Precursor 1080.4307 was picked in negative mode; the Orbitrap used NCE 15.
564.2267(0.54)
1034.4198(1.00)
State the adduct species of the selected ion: [M+HCOO]-. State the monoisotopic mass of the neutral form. 1035.4331. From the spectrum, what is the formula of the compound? C55H66ClN7O9S. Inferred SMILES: CC(=O)N1c2ccc(-c3ccc(C(=O)NCCOCCOCCOCC(=O)NC(C(=O)N4CC(O)CC4C(=O)NCc4ccc(-c5scnc5C)cc4)C(C)(C)C)cc3)cc2C(Nc2ccc(Cl)cc2)CC1C. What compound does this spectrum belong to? MZP-54.
